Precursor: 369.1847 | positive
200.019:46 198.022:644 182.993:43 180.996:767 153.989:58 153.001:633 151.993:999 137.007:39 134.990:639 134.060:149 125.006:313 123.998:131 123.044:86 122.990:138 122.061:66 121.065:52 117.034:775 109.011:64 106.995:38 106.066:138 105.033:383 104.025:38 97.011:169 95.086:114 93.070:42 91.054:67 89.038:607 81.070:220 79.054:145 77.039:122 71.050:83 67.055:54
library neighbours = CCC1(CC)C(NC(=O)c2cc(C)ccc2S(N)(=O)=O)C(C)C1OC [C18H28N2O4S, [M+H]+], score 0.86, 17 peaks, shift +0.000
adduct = [M+H]+
formula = C18H28N2O4S
fragments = 198.022 C8H8NO3S+; 180.996 C8H5O3S+; 153.001 C7H5O2S+; 151.993 C7H4O2S+; 134.990 C7H3OS+; 117.034 C8H5O+; 105.033 C7H5O+; 89.038 C7H5+
smiles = Cc1ccc(C(=O)NCC2CCCOC2C(C)(C)C)cc1S(N)(=O)=O
name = N-[(2-tert-butyloxan-3-yl)methyl]-4-methyl-3-sulfamoylbenzamide
instrument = Bruker timsTOF Pro 2
collision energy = 60 eV
ccs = 188.7
